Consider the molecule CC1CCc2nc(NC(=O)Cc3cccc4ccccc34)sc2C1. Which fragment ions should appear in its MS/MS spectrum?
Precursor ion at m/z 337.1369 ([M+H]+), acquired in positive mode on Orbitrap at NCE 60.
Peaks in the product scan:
LARGE, over 30%: 169.0793 [C8H13N2S+]	141.0696 [C11H9+] | MEDIUM, 5 to 30%: 127.0321 [C5H7N2S+] | SMALL, up to 5%: 93.0695	195.0588 [C9H11N2OS+]	113.0164 [C4H5N2S+]
